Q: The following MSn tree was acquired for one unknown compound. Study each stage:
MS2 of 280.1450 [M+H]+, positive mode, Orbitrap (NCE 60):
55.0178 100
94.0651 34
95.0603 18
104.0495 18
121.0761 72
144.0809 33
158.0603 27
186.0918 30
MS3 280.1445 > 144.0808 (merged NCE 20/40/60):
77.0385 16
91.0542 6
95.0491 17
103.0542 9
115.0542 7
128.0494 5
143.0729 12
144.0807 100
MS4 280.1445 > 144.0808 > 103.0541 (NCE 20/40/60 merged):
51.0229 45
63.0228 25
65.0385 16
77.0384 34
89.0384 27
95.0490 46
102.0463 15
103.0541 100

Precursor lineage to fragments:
C17H18N3O+ -(C7H8N2O)-> C10H10N+ -(C2H3N)-> C8H7+
1. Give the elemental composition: C17H17N3O
2. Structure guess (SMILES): Cn1cc(C(=O)C2CCc3nc[nH]c3C2)c2ccccc21
3. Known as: Ramosetron
